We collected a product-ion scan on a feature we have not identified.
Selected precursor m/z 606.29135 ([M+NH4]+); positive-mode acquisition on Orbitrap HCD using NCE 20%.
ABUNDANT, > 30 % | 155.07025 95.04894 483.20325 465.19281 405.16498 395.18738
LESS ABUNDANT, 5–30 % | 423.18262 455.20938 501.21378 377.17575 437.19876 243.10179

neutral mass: 588.2571
precursor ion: C31H44NO11+
fragments: 483.20325 C27H31O8+; 465.19281 C27H29O7+; 395.18738 C24H27O5+; 155.07025 C8H11O3+; 95.04894 C6H7O+
formula: C31H40O11
rdbe: 12
class: Lipids and lipid-like molecules > Prenol lipids > Triterpenoids
np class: Terpenoids; Triterpenoids
groups: ester, lactone, ketone, alcohol, methoxy, furan, epoxide
smiles: COC(=O)C(O)C1C(C)(C)C(OC(=O)C(C)C)C2(O)C(=O)C1(C)C1CCC3(C)C(c4ccoc4)OC(=O)CC3C13OC23
main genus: Swietenia
